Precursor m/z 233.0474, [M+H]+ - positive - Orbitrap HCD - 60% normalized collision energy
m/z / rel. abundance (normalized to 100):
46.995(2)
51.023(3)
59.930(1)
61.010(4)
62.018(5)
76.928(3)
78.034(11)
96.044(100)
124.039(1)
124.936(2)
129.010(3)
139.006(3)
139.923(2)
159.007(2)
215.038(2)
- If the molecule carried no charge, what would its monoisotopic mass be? 232.0403
- Assignment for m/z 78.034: C5H4N+
- Proposed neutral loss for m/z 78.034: C7H6ClNO
- Molecular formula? C12H9ClN2O
- Which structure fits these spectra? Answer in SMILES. O=C(Nc1cccc(Cl)c1)c1ccccn1
